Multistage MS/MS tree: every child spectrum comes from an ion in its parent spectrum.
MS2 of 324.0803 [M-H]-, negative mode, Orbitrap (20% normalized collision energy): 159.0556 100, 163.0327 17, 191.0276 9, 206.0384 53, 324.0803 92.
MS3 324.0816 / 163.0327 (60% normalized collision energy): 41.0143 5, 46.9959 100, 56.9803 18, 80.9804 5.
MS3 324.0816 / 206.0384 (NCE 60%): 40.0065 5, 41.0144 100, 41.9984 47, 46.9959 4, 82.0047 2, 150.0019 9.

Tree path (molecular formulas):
C17H14N3O2S-, minus C9H7NO2 gives C8H7N2S-
C17H14N3O2S-, minus C8H6O gives C9H8N3OS-
- Candidate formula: C17H15N3O2S
- Inferred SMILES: CSc1ccccc1-c1nnc(NC(=O)Cc2ccccc2)o1
